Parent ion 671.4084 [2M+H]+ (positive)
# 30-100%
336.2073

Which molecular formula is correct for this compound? C21H25N3O. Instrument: Bruker timsTOF Pro 2. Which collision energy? 40 eV. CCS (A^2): 264.9.
